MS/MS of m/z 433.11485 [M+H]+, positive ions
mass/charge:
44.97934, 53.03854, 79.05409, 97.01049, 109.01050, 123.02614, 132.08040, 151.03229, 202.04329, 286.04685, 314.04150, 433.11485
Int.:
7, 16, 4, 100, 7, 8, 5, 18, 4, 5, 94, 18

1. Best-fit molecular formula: C23H20N4OS2
2. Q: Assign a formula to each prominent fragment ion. 314.04150 C15H12N3OS2+, 286.04685 C14H12N3S2+, 132.08040 C9H10N+, 97.01049 C5H5S+, 44.97934 CHS+
3. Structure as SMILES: O=C(CSc1nnc(Cc2cccs2)n1-c1ccccc1)N1CCc2ccccc21
4. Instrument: Orbitrap ID-X, MSn scans merged into one pseudo-MS2
5. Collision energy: NCE 20/30/40/60 merged
